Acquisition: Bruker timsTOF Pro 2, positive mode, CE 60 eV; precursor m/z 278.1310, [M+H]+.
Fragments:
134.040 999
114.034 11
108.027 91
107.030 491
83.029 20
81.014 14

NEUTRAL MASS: 277.1227
CANDIDATE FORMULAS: C12H21FNO3P (-2.1 ppm), C14H16FN3O2 (+3.9 ppm), C11H20FN3O2S (-8.3 ppm), C9H16F5N3O (+8.6 ppm), C9H14F3N7 (-9.2 ppm); 18 CHNOPSFCl formulas within 10 ppm
FORMULA: C14H16FN3O2
GROUPS: amide, methoxy, tertiary amine, nitrile, benzene ring, pyrrolidine, aryl fluoride
SMILES: COC1CC(C(N)=O)N(Cc2ccc(C#N)cc2F)C1
NAME: (2S,4S)-1-[(4-cyano-2-fluorophenyl)methyl]-4-methoxypyrrolidine-2-carboxamide
